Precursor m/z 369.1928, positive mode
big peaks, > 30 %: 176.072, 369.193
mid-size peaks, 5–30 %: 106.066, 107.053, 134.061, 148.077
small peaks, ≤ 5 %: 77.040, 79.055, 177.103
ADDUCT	[M+H]+
CANDIDATE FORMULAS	C20H24N4O3 (+1.9 ppm), C12H28N6O5S (+3.6 ppm), C11H29N8O2PS (-4.5 ppm), C19H28O7 (+5.5 ppm); 60 CHNOPSFCl formulas within 10 ppm
FORMULA	C20H24N4O3
GROUPS	amide, benzene ring, pyridine, morpholine
SMILES	CC(=O)Nc1cccc(C(=O)NCc2cccc(N3CCOCC3)n2)c1C
INSTRUMENT	Bruker timsTOF Pro 2
COLLISION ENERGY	20/40/60 eV combined
CCS	193.8
